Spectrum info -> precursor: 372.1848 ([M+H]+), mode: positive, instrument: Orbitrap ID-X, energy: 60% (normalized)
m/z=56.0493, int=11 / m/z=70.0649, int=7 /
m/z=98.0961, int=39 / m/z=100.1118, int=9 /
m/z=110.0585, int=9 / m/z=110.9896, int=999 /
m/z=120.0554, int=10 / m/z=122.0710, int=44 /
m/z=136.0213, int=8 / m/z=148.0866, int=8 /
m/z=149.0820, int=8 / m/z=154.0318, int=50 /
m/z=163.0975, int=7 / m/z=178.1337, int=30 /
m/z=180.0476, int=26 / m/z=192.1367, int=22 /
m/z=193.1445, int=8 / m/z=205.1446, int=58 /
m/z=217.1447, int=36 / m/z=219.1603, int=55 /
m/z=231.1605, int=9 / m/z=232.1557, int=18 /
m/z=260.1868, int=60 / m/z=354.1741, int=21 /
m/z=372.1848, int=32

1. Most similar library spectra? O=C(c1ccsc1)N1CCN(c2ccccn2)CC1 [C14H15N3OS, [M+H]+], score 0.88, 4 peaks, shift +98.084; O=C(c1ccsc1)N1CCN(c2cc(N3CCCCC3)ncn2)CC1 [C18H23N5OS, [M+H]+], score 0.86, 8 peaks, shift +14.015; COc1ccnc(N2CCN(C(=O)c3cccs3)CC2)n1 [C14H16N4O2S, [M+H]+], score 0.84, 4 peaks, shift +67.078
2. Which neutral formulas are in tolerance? C19H25N5OS (-1.2 ppm), C14H28F2N3O4P (-2.8 ppm), C16H31F2NO2S2 (+3.0 ppm), C20H26N3O2P (+3.4 ppm); 26 CHNOPSFCl formulas within 5 ppm
3. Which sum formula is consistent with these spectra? C19H25N5OS
4. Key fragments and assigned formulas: 260.1868 C14H22N5+; 219.1603 C12H19N4+; 205.1446 C11H17N4+; 154.0318 C7H8NOS+; 110.9896 C5H3OS+
5. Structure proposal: CC1CCN(c2ccc(N3CCN(C(=O)c4cccs4)CC3)nn2)CC1
